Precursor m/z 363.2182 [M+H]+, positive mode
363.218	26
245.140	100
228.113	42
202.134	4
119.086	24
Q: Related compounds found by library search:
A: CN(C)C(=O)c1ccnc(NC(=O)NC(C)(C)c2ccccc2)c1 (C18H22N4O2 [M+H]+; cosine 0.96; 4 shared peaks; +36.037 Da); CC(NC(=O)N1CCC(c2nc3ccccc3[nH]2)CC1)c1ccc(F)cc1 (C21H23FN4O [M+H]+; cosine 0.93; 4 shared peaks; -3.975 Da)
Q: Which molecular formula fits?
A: C22H26N4O
Q: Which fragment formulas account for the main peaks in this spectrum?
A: 245.140 C13H17N4O+; 228.113 C13H14N3O+; 119.086 C9H11+
Q: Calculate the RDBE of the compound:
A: 12
Q: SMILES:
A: Cc1ccccc1C(C)NC(=O)N1CCC(c2nc3ccccc3[nH]2)CC1
Q: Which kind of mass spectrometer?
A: Bruker timsTOF Pro 2
Q: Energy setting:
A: 20 eV
Q: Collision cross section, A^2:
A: 182.4
